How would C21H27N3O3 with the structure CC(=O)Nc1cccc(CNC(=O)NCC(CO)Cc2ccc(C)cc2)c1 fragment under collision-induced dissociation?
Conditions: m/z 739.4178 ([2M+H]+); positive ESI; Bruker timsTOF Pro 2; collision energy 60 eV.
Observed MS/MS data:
352.201; 2 | 310.193; 3 | 191.085; 4 | 191.080; 3 | 180.137; 34 | 165.104; 7 | 162.128; 3 | 149.072; 7 | 148.075; 100 | 145.103; 20 | 106.065; 3 | 70.066; 5
CCS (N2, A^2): 270.0
